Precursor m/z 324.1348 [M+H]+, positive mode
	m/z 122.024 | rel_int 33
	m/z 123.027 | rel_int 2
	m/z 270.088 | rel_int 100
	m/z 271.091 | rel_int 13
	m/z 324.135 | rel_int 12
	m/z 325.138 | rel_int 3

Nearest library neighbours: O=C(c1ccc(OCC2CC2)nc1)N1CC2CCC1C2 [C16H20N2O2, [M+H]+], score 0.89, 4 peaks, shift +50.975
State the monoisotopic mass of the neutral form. 323.1270
Top-ranked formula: C18H17N3O3
Assign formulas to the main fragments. 270.088 C14H12N3O3+
Give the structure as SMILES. COc1ccccc1-c1noc(-c2ccnc(OC3CCC3)c2)n1
Which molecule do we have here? 2-cyclobutoxy-4-[3-(2-methoxyphenyl)-1,2,4-oxadiazol-5-yl]pyridine
Which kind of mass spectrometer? Bruker timsTOF Pro 2
CE: 20 eV
CCS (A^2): 184.8
